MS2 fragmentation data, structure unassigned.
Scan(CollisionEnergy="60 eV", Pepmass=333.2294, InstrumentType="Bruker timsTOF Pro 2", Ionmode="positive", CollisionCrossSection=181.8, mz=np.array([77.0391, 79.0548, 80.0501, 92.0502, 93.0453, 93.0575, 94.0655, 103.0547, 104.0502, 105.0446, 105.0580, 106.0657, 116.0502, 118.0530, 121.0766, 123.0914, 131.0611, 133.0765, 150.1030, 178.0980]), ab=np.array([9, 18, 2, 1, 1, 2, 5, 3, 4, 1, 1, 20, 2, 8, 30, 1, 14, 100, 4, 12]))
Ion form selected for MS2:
[M+H]+
Which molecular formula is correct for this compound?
C18H28N4O2
Deduced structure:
CC(C)CC1(C(=O)NC2CCCc3cn(CC(N)=O)nc32)CCC1
